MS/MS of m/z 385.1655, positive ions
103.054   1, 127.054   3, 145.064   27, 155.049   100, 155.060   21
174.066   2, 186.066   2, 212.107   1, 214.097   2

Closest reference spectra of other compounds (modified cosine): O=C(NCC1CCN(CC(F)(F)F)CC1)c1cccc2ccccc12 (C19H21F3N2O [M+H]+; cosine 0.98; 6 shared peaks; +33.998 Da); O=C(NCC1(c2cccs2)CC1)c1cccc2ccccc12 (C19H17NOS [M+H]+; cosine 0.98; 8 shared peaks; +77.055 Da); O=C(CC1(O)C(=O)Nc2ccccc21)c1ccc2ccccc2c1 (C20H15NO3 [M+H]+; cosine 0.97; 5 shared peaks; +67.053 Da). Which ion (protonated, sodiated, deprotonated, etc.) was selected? [M+H]+. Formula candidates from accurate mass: C23H28OS2 (+0.2 ppm), C23H20N4O2 (-1.0 ppm), C14H22FN8O2P (-1.3 ppm), C10H22ClF5N8 (+1.6 ppm), C13H29N4O5PS (-3.7 ppm); 49 CHNOPSFCl formulas within 5 ppm. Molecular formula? C23H20N4O2. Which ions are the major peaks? 155.049 C11H7O+. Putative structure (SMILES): O=C(NCCCn1nc(-c2ccncc2)ccc1=O)c1ccc2ccccc2c1. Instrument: Orbitrap ID-X. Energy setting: NCE 60%.
